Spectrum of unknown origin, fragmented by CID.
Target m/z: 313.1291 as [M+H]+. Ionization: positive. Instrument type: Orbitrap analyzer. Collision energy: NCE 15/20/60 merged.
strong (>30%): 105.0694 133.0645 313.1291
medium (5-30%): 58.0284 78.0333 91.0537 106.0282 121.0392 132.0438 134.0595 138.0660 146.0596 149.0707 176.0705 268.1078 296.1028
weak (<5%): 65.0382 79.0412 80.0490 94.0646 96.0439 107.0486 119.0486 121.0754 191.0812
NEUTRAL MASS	312.1222
FORMULA	C16H16N4O3
GROUPS	amide, benzene ring, pyridine
SMILES	CC(=NNC(=O)c1cccnc1)c1ccccc1OCC(N)=O
